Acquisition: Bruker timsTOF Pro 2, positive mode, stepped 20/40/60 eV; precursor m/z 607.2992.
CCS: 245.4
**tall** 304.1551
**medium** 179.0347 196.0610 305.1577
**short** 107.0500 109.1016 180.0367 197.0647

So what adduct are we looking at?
[2M+H]+
Give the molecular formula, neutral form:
C17H21NO4
Which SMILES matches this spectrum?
C(Oc1ccc(C(=O)NC2CCC=CCCC2)cc1)C(=O)O
